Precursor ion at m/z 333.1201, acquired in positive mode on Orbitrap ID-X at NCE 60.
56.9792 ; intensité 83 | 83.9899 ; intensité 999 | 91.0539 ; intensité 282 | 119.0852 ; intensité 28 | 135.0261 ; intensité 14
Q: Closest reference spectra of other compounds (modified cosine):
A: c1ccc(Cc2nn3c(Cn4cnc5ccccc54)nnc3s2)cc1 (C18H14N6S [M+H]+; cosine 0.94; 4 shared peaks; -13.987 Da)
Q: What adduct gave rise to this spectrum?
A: [M+H]+
Q: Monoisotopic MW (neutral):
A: 332.1129
Q: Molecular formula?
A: C16H20N4S2
Q: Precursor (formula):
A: C16H21N4S2+
Q: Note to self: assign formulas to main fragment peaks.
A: 91.0539 C7H7+, 56.9792 C2HS+
Q: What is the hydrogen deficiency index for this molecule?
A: 9
Q: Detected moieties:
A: thioether, benzene ring
Q: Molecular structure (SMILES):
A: CCCSCc1nnc2sc(C(CC)c3ccccc3)nn12
